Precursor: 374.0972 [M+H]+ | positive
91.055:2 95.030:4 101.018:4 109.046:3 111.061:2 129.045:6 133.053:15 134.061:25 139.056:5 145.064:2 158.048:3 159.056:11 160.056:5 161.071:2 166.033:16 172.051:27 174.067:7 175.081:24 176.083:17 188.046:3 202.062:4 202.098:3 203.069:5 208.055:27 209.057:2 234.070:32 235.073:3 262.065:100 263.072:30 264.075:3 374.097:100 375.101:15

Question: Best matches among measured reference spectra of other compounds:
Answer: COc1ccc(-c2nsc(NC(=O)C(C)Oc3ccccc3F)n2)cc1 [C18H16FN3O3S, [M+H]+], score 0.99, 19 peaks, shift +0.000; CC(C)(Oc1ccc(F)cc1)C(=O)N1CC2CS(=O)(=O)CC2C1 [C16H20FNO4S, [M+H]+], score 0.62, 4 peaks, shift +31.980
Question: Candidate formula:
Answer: C18H16FN3O3S
Question: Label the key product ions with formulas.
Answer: 234.070 C11H12N3OS+; 139.056 C8H8FO+; 95.030 C6H4F+
Question: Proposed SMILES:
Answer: COc1ccc(-c2nsc(NC(=O)C(C)Oc3ccc(F)cc3)n2)cc1
Question: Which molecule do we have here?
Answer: 2-(4-fluorophenoxy)-N-[3-(4-methoxyphenyl)-1,2,4-thiadiazol-5-yl]propanamide
Question: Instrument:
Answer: Bruker timsTOF Pro 2
Question: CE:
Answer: 20/40/60 eV combined
Question: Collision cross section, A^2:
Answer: 192.0
